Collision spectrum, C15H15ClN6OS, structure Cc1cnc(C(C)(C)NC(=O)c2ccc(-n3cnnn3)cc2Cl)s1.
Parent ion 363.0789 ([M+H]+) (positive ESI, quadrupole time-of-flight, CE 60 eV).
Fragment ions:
LOW ABUNDANCE, below 5%: 151.0056, 100.0250, 151.0080, 97.0128, 205.0858, 106.0628
LESS ABUNDANT, 5-30%: 123.9963, 100.0222, 112.0233, 178.9998, 123.9936
ABUNDANT, above 30% of base peak: 140.0539, 73.0113
Collision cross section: 186.2
